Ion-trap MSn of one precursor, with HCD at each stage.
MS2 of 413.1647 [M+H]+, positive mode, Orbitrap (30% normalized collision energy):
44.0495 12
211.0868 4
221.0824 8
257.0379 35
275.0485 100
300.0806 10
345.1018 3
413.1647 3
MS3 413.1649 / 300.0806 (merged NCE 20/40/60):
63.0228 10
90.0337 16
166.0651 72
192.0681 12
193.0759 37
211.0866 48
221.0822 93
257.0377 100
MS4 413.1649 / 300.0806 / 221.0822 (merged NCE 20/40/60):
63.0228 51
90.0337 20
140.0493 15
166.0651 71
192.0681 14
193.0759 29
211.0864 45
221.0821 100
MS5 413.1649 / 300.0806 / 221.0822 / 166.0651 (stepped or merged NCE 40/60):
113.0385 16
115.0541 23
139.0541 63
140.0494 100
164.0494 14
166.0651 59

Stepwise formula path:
C21H25N4O3S+, minus C6H11NO gives C15H14N3O2S+
Formula: C21H24N4O3S
Smiles: CN(CC(=O)NC1CCCC1)S(=O)(=O)c1ccc2nc(-c3ccccc3)[nH]c2c1
Name: N-CYCLOPENTYL-2-(N-METHYL2-PHENYL-1H-1,3-BENZODIAZOLE-5-SULFONAMIDO)ACETAMIDE
